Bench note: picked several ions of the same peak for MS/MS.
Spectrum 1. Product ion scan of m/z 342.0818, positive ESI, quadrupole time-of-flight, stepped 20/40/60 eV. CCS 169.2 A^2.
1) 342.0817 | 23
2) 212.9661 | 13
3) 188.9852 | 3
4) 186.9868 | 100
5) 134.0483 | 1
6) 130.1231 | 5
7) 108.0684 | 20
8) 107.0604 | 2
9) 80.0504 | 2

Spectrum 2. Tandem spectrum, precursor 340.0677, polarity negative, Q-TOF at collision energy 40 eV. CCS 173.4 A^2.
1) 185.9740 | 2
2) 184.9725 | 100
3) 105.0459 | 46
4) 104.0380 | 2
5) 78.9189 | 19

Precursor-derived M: 341.0745 from 342.0818 as [M+H]+; 341.0750 from 340.0677 as [M-H]-.
So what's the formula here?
C14H20BrN3O2
Major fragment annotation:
from the [M-H]- precursor, 184.9725 C6H6BrN2-, 105.0459 C6H5N2-, 78.9189 Br-
Enter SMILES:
C(=O)(NCC1(C)CCCCO1)Nc1ccnc(C)c1Br
